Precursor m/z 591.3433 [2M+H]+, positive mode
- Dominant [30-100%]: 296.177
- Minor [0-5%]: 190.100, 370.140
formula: C18H21N3O
fragments: 296.177 C18H22N3O+
groups: amide; benzene ring; pyrrolidine
smiles: C(=O)(c1nccnc1C)N1CCCC1c1ccc(C)c(C)c1
name: 2-[2-(3,4-dimethylphenyl)pyrrolidine-1-carbonyl]-3-methylpyrazine
instrument: Bruker timsTOF Pro 2
collision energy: 20 eV
ccs: 237.8
